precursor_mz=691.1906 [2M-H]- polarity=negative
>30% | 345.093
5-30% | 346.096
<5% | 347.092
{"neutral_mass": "346.0999", "formula": "C14H19FN2O5S", "instrument": "Bruker timsTOF Pro 2", "collision_energy": "20 eV", "ccs": "241.6"}
